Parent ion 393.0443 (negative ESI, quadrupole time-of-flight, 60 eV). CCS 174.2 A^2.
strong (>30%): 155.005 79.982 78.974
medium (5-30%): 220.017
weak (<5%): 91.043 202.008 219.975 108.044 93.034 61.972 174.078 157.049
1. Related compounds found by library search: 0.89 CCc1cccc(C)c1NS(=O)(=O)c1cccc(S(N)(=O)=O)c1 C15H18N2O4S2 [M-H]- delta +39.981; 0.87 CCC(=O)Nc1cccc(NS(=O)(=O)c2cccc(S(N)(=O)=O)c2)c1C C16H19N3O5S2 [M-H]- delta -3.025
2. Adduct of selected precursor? [M-H]-
3. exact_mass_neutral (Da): 394.0518
4. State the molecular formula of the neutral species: C14H14N6O4S2
5. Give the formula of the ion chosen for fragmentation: C14H13N6O4S2-
6. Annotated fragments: 79.982 H2NO2S-; 78.974 HNO2S-
7. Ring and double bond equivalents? 11
8. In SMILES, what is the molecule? Cc1ccc(-n2nccc2NS(=O)(=O)c2cccc(S(N)(=O)=O)c2)nn1
